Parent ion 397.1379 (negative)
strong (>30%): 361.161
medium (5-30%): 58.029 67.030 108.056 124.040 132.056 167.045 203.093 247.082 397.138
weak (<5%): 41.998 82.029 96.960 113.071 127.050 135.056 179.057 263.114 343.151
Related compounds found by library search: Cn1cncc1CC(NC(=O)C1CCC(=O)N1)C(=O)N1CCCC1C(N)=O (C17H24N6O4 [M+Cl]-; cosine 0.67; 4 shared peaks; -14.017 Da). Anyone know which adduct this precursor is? [M+Cl]-. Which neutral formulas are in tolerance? C16H25ClF2N4O (0.0 ppm), C10H23N10O3P (-2.0 ppm), C16H22N6O4 (-4.8 ppm); 36 CHNOPSFCl formulas within 5 ppm. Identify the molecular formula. C16H22N6O4. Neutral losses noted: ClH (hydrogen chloride) to 361.161. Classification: Carboxylic acids and derivatives / Amino acids, peptides, and analogues. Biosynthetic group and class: Amino acids and Peptides > Small peptides > Tripeptides. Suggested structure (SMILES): NC(=O)C1CCCN1C(=O)C(Cc1cnc[nH]1)NC(=O)C1CCC(=O)N1. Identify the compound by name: protirelin. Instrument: Orbitrap ID-X. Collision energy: merged NCE 15/20/60.
